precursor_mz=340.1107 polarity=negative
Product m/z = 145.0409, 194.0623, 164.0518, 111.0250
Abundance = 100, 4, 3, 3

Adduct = [M-H]-
Neutral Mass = 341.1176
Candidate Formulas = C11H22ClFN5O2P (-1.1 ppm), C18H16FN3O3 (+1.2 ppm), C15H17F2N3O4 (-2.2 ppm); 62 CHNOPSFCl formulas within 10 ppm
Formula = C18H16FN3O3
Smiles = CC(Cn1ncc2ccccc2c1=O)NC(=O)c1ccc(F)cc1O
Instrument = Bruker timsTOF Pro 2
Collision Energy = 40 eV
Ccs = 176.9
